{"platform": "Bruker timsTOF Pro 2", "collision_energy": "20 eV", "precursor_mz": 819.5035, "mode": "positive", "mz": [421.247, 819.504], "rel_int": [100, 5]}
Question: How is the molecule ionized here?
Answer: [2M+Na]+
Question: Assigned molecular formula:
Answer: C24H34N2O3
Question: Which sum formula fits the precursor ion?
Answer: C48H68N4NaO6+
